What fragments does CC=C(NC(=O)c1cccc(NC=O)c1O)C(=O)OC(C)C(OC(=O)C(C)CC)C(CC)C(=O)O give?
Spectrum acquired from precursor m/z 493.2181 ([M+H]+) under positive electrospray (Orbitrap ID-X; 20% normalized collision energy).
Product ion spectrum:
113.0598 22 C6H9O2+
127.0754 824 C7H11O2+
136.0398 41 C7H6NO2+
164.0345 999 C8H6NO3+
182.0453 103
219.0771 140 C11H11N2O3+
229.1441 359 C12H21O4+
247.0719 805 C12H11N2O4+
248.0559 42 C12H10NO5+
265.0823 412 C12H13N2O5+
330.0966 33
